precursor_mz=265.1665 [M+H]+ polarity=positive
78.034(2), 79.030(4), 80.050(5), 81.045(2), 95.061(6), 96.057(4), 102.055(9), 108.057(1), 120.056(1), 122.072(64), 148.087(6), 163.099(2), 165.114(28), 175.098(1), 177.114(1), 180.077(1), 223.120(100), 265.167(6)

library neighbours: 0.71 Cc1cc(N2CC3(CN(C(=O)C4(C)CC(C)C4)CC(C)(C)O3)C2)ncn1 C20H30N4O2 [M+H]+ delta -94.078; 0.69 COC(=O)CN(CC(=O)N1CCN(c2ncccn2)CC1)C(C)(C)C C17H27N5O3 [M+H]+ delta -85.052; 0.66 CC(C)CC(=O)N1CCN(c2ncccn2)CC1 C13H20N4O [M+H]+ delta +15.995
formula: C13H20N4O2
fragments: 223.120 C10H15N4O2+; 165.114 C8H13N4+; 122.072 C6H8N3+; 102.055 C4H8NO2+; 95.061 C5H7N2+
groups: amide, piperazine, pyrimidine
smiles: N1(C(=O)COC(C)C)CCN(c2ncccn2)CC1
instrument: Bruker timsTOF Pro 2
collision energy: stepped 20/40/60 eV
ccs: 163.9
